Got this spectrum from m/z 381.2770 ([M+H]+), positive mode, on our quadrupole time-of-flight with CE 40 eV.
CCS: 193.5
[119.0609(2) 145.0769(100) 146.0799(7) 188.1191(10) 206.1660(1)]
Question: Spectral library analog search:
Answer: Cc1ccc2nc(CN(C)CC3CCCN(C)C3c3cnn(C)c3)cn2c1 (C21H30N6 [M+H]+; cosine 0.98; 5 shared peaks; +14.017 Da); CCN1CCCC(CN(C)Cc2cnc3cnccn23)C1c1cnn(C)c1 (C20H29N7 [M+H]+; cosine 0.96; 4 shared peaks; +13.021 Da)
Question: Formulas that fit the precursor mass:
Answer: C22H32N6 (+2.3 ppm), C18H38ClFN4O (-5.5 ppm), C21H39F3S (-7.2 ppm), C20H42Cl2N2 (-7.3 ppm); 27 CHNOPSFCl formulas within 10 ppm
Question: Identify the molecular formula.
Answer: C22H32N6
Question: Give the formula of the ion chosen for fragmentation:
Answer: C22H33N6+
Question: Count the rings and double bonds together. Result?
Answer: 10
Question: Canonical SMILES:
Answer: CCN1CCCC(CN(C)Cc2cn3cc(C)ccc3n2)C1c1cnn(C)c1
